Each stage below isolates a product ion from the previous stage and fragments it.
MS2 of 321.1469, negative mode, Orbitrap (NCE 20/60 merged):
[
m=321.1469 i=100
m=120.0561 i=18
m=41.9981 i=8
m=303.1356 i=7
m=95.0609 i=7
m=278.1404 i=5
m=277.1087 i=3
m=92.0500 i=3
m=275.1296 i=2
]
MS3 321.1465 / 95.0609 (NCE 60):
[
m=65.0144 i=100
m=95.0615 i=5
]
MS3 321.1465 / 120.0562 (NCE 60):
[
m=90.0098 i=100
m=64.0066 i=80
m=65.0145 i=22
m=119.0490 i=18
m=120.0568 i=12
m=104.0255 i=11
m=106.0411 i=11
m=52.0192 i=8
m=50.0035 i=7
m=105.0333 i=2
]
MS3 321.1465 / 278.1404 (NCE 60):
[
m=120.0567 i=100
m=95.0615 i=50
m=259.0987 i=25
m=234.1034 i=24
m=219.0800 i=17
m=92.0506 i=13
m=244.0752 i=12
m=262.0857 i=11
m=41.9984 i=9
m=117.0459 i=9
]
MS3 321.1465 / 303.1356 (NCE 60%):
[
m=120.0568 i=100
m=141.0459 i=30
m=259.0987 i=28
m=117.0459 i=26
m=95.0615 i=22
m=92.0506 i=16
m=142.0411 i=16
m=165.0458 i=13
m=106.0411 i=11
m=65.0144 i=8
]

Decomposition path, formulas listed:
C17H17N6O-, minus C12H10N4O gives C5H7N2-
C17H17N6O-, minus CHNO gives C16H16N5-
C17H17N6O-, minus H2O gives C17H15N6-
Question: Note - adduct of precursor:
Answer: [M-H]-
Question: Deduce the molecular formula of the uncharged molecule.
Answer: C17H18N6O
Question: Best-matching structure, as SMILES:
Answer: Cc1cc(Nc2ccc(C(N)=O)cc2)nc(-n2nc(C)cc2C)n1
